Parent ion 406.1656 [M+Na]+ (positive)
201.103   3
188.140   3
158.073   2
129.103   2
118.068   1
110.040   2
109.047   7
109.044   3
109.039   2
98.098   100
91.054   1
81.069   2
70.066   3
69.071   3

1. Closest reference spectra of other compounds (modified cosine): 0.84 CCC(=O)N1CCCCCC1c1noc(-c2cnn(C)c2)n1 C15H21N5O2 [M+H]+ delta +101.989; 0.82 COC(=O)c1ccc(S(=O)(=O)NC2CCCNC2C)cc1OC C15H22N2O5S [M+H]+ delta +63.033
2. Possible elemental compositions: C17H23F2N5O3 (-1.3 ppm), C20H22FN5O2 (+1.6 ppm), C20H30FNOS2 (+2.9 ppm), C23H21N5O (+4.6 ppm); 64 CHNOPSFCl formulas within 10 ppm
3. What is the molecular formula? C20H22FN5O2
4. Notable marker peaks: 109.044 = fluorobenzyl
5. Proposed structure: n1cc(-c2nc(C3CCCCCN3C(=O)Cc3cccc(F)c3)no2)cn1C
6. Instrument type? Bruker timsTOF Pro 2
7. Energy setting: 60 eV
8. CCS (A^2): 200.4
